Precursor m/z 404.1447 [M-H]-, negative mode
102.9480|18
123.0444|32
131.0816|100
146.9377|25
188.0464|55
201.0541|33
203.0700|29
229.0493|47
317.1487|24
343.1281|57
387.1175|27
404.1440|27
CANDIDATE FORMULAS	C18H26F3N3S2 (-0.1 ppm), C14H24ClN7O5 (-1.9 ppm), C23H23N3O2S (+2.2 ppm), C15H19N9O5 (+2.6 ppm), C19H23N3O7 (-4.0 ppm); 65 CHNOPSFCl formulas within 5 ppm
FORMULA	C19H23N3O7
NAME	EiM07-28518
SMILES	Cc1cc(O)c2c(C)c(CC(=O)NC(CCCNC(N)=O)C(=O)O)c(=O)oc2c1
INSTRUMENT	Orbitrap ID-X
COLLISION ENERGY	stepped or merged NCE 20/30/60
